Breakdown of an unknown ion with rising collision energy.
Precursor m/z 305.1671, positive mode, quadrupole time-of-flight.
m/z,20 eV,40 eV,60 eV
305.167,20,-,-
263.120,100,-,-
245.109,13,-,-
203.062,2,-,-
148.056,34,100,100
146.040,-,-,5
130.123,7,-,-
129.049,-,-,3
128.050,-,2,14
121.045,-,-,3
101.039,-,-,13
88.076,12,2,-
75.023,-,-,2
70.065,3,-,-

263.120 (C14H16FN2O2+) is most intense at low collision energy but is overtaken by 148.056 (C9H7FN+) at high collision energy.
Give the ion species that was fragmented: [M+H]+
Exercise: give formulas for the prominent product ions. 263.120 C14H16FN2O2+; 245.109 C14H14FN2O+; 148.056 C9H7FN+; 128.050 C9H6N+; 101.039 C8H5+; 88.076 C4H10NO+
Formula: C17H21FN2O2
Structure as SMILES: CC(C)OC1CC(NC(=O)Cc2c[nH]c3cc(F)ccc23)C1
Name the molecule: 2-(6-fluoro-1H-indol-3-yl)-N-[(1s,3s)-3-(propan-2-yloxy)cyclobutyl]acetamide
